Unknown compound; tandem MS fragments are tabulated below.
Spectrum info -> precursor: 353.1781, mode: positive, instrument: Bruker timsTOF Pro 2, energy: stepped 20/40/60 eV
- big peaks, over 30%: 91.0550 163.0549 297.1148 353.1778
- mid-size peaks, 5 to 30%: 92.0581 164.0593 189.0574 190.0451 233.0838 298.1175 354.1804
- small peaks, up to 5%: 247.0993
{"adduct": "[M+H]+", "formula": "C20H21FN4O", "smiles": "CCC(C)N(Cc1ccccc1)C(=O)c1ccc(-n2cncn2)c(F)c1", "name": "N-benzyl-N-(butan-2-yl)-3-fluoro-4-(1H-1,2,4-triazol-1-yl)benzamide"}
